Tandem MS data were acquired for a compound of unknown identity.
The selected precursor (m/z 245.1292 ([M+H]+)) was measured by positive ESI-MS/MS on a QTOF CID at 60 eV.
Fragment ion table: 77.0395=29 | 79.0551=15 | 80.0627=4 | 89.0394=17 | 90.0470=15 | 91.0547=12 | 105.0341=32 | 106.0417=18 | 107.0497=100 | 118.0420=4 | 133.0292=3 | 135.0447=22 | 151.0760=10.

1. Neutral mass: 244.1212
2. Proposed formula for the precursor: C14H17N2O2+
3. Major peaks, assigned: 135.0447 C8H7O2+, 107.0497 C7H7O+, 106.0417 C7H6O+, 105.0341 C7H5O+, 77.0395 C6H5+
4. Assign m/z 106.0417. C7H6O+
5. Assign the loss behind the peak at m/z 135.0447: C6H10N2
6. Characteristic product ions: 107.0497 = hydroxybenzyl, 91.0547 = benzyl/tropylium, 77.0395 = phenyl
7. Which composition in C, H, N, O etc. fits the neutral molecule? C14H16N2O2
8. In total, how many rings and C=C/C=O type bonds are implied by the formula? 8
9. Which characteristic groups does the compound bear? methoxy, aniline nitrogen, benzene ring, pyridine
10. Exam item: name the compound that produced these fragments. N-[(3,4-dimethoxyphenyl)methyl]pyridin-3-amine
11. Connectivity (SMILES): COc1ccc(CNc2cccnc2)cc1OC
